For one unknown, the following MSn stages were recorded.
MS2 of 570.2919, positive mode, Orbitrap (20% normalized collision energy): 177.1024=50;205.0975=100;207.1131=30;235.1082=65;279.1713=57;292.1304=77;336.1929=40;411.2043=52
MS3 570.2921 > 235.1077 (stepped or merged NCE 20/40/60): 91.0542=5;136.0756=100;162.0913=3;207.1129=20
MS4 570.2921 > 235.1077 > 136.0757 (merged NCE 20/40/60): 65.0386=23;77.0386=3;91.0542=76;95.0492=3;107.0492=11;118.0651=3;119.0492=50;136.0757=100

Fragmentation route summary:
C29H40N5O7+ -(C17H25N3O4)-> C12H15N2O3+ -(C4H5NO2)-> C8H10NO+
Give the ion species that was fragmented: [M+H]+. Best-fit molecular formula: C29H39N5O7. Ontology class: Carboxylic acids and derivatives / Amino acids, peptides, and analogues. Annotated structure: CC(C)CC(NC(=O)C(Cc1ccccc1)NC(=O)CNC(=O)C(C)NC(=O)C(N)Cc1ccc(O)cc1)C(=O)O. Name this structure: DADLE.
